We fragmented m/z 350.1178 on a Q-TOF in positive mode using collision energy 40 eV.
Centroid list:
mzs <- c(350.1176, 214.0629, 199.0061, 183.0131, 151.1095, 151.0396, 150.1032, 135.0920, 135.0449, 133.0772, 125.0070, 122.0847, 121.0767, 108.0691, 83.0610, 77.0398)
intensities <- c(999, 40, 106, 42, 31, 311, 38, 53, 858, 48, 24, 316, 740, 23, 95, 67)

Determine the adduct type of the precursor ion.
[M+H]+
Which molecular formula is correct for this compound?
C16H19N3O4S
Tentative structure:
Cc1cc2c(cc1S(=O)(=O)NCC1CCn3ccnc3C1)OCO2
